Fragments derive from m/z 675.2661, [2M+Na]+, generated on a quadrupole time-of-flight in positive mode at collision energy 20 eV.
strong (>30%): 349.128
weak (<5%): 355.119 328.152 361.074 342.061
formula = C17H18N4O3
fragments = 349.128 C17H18N4NaO3+
